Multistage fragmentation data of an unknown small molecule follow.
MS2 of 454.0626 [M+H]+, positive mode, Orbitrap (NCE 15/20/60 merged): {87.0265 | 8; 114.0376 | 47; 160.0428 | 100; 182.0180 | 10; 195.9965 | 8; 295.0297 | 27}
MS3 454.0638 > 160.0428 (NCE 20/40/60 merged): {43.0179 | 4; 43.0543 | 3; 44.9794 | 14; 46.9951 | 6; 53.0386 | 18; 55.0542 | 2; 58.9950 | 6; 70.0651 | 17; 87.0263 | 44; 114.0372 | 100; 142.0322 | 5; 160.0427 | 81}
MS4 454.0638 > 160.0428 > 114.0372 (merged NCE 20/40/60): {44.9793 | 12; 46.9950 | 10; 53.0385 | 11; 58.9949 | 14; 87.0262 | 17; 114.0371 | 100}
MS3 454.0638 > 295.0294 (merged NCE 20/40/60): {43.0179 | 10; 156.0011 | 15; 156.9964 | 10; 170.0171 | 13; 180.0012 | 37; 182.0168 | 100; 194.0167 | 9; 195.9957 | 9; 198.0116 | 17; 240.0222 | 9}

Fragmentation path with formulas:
C19H18ClFN3O5S+ -(C13H8ClFN2O3)-> C6H10NO2S+ -(CH2O2)-> C5H8NS+
- What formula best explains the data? C19H17ClFN3O5S
- Top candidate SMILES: S1C2C(NC(=O)c3c(-c4c(F)cccc4Cl)noc3C)C(=O)N2C(C(=O)O)C1(C)C
- Exam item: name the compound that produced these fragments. Flucloxacillin
